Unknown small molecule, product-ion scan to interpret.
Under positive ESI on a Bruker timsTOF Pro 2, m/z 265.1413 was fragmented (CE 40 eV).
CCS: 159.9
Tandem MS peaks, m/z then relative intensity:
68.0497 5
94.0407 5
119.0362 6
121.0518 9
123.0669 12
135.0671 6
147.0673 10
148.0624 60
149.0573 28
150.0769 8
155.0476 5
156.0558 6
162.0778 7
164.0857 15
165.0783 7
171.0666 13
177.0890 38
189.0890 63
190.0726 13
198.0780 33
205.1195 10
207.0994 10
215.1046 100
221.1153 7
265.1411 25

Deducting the [M+H]+ adduct from the precursor gives 265.1413 - 1.0073 = 264.1340 Da.
10 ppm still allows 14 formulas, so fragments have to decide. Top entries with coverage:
C13H19F3O2 +1.2 ppm, 33%
C11H16N6O2 +2.1 ppm, 62%
C6H16F4N6O +7.0 ppm, 21%
C10H20N2O6 +7.1 ppm, 8%
Peak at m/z 148.0624: consistent with C6H6N5+ from C11H16N6O2, impossible for C13H19F3O2.
The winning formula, C11H16N6O2, shows a +2.1 ppm deviation and RDBE 7.
Top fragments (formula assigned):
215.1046 C10H11N6+, loss of CH6O2
207.0994 C8H11N6O+, loss of C3H6O
205.1195 C9H13N6+, loss of C2H4O2
198.0780 C10H8N5+, loss of CH9NO2
190.0726 C8H8N5O+, loss of C3H9NO
189.0890 C8H9N6+, loss of C3H8O2
177.0890 C7H9N6+, loss of C4H8O2
149.0573 C5H5N6+, loss of C6H12O2
148.0624 C6H6N5+, loss of C5H11NO2
Likely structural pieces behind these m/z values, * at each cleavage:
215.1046 *C1CN(c2nc(N)nc3c2cnn3C)CC1*
207.0994 *C(O)CN(*)c1nc(N)nc2c1cnn2C
189.0890 *CN(C*)c1nc(N)nc2c1cnn2C
148.0624 *c1nc(N)nc2c1cnn2C
The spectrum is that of rac-(3R,4R)-1-{6-amino-1-methyl-1H-pyrazolo[3,4-d]pyrimidin-4-yl}-4-methoxypyrrolidin-3-ol, C11H16N6O2, SMILES COC1CN(c2nc(N)nc3c2cnn3C)CC1O.
